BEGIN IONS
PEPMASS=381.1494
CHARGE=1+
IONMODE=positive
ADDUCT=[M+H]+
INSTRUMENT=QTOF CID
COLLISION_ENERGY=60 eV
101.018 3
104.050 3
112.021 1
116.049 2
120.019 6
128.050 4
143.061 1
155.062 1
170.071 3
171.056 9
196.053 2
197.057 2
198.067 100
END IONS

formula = C19H20N6OS
smiles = O=C(Nc1cnc(-c2ccccc2)nc1)N1CCC(Nc2nccs2)CC1
